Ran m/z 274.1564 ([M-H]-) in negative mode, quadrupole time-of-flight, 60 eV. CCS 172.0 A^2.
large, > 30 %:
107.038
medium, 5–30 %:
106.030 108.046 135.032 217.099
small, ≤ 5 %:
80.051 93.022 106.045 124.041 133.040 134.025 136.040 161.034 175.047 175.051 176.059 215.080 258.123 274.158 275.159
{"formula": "C15H21N3O2", "smiles": "Cc1cc(=O)[nH]cc1C(=O)N1CC2CN(C)CC2(C)C1"}
